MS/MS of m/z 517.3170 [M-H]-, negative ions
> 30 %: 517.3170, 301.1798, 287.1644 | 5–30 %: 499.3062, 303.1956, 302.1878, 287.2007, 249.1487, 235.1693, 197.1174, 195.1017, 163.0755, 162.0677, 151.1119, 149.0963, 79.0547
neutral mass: 518.3244
candidate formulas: C30H46O7 (-0.1 ppm), C20H44F2N6O7 (+0.6 ppm), C20H47FN6O6S (-3.7 ppm), C28H43FN4O4 (-4.9 ppm); 69 CHNOPSFCl formulas within 5 ppm
formula: C30H46O7
precursor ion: C30H45O7-
fragments: 303.1956 C19H27O3-, 301.1798 C19H25O3-, 287.1644 C18H23O3-
class: Lipids and lipid-like molecules > Prenol lipids
np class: Terpenoids > Triterpenoids
smiles: CC(CC(=O)CC(C)C1CC(O)C2(C)C3=C(C(=O)CC12C)C1(C)CCC(O)C(C)(C)C1CC3O)C(=O)O
name: Ganoderic Acid C2
reported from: Ganoderma lucidum
instrument: Orbitrap ID-X
collision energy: merged NCE 20/45/60
